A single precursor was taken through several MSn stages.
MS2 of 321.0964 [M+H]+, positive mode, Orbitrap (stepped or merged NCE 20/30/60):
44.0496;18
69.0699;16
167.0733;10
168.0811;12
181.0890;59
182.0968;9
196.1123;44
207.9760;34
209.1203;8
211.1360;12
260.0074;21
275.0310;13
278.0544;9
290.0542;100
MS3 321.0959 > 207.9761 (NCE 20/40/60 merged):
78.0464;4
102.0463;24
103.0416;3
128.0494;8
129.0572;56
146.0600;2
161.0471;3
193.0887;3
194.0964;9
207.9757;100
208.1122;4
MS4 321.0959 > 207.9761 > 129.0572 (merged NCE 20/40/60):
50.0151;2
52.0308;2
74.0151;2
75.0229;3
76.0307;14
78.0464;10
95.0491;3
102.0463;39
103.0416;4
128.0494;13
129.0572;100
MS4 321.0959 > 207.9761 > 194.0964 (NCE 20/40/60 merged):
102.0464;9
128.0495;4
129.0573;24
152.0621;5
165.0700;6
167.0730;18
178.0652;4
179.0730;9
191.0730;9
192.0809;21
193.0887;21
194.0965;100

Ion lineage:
C16H22BrN2+ -(C7H15N)-> C9H7BrN+
Formula	C16H21BrN2
Smiles	C=CC(C)(C)c1[nH]c2cc(Br)ccc2c1CCNC
Name	desformylflustrabromine
Main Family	Flustridae
